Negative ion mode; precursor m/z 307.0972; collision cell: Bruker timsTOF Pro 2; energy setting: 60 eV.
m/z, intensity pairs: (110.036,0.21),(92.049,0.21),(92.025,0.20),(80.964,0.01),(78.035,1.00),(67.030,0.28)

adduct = [M+Cl]-
neutral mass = 272.1273
candidate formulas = C14H16N4O2 (+1.7 ppm), C11H17FN4O3 (-2.5 ppm), C7H21FN6S2 (+9.1 ppm); 20 CHNOPSFCl formulas within 10 ppm
formula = C14H16N4O2
fragments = 110.036 C4H4N3O-; 92.049 C6H6N-; 92.025 C4H2N3-; 78.035 C5H4N-; 67.030 C3H3N2-
smiles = O=C(NC1CCCOC1c1ccncc1)c1cc[nH]n1
name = N-[(2R,3S)-2-(pyridin-4-yl)oxan-3-yl]-1H-pyrazole-3-carboxamide
